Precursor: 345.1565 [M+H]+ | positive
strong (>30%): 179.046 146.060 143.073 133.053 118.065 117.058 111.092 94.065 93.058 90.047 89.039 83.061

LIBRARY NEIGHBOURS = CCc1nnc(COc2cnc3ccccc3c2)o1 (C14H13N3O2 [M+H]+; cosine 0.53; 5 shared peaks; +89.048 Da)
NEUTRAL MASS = 344.1485
FORMULA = C17H20N4O4
FRAGMENTS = 146.060 C9H8NO+, 143.073 C10H9N+, 118.065 C8H8N+, 117.058 C8H7N+, 93.058 C6H7N+, 90.047 C7H6+, 89.039 C7H5+, 83.061 C4H7N2+
SMILES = Cc1ccc([N+](=O)[O-])cc1NC(=O)CCc1nc(C2CCCC2)no1
INSTRUMENT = Bruker timsTOF Pro 2
COLLISION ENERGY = 60 eV
CCS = 187.0
